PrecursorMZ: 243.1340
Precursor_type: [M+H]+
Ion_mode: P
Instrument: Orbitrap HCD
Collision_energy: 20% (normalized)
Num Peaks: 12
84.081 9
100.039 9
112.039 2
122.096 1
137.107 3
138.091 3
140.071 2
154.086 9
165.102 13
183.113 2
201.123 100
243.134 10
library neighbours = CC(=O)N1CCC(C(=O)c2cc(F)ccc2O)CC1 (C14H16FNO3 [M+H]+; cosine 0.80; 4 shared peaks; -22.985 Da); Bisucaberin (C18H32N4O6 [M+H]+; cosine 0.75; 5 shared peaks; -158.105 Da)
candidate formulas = C11H18N2O4 (+0.3 ppm), C9H20F2N2OS (+1.2 ppm), C6H19ClN6O2 (+3.8 ppm), C8H19FN2O5 (-4.4 ppm)
formula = C11H18N2O4
groups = amide, imide
smiles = CC(=O)N(O)CCCCCN1C(=O)CCC1=O
name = UNII-73HDP58ZFK
